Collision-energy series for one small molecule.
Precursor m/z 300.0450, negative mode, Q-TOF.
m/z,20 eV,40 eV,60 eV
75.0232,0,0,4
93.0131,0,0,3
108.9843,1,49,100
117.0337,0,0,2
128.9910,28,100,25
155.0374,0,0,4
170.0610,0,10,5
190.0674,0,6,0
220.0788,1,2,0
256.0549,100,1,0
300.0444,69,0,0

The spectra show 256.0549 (C12H12ClFNO2-) as the strongest signal at low energy, with 108.9843 (C6H2Cl-) taking its place at high energy.
ADDUCT	[M-H]-
FRAGMENTS	256.0549 C12H12ClFNO2-; 128.9910 C6H3ClF-; 108.9843 C6H2Cl-
FORMULA	C13H13ClFNO4
SMILES	O=C(NC1(C(=O)O)CCOCC1)c1ccc(Cl)c(F)c1
